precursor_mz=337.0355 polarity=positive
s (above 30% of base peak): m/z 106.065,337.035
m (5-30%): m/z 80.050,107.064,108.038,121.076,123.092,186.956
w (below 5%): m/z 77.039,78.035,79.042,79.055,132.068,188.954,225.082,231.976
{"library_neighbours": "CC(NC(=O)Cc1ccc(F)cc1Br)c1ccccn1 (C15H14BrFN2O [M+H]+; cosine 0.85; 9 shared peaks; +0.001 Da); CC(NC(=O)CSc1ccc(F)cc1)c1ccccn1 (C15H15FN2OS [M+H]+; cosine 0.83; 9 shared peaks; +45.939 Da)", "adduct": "[M+H]+", "formula": "C15H14BrFN2O", "fragments": "186.956 C7H5BrF+, 123.092 C7H11N2+, 121.076 C7H9N2+, 106.065 C7H8N+, 80.050 C5H6N+", "diagnostic_ions": "77.039 = phenyl", "smiles": "CC(NC(=O)Cc1ccc(F)cc1Br)c1cccnc1", "instrument": "Bruker timsTOF Pro 2", "collision_energy": "stepped 20/40/60 eV", "ccs": "168.7"}
